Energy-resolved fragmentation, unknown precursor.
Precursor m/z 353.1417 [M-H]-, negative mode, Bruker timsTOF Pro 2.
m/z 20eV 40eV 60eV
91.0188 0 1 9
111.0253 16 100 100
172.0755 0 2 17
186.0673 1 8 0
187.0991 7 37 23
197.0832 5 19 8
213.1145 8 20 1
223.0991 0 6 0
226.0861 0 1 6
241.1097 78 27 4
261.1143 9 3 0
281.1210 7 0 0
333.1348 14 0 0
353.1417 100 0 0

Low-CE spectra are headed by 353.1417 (C19H18FN4O2-); high-CE spectra are headed by 111.0253 (C6H4FO-).
FRAGMENTS	333.1348 C19H17N4O2-; 241.1097 C13H13N4O-; 213.1145 C12H13N4-; 197.0832 C11H9N4-; 187.0991 C10H11N4-; 111.0253 C6H4FO-
FORMULA	C19H19FN4O2
SMILES	CCc1nc(-c2ccccc2NC(=O)C(C)Oc2ccccc2F)n[nH]1
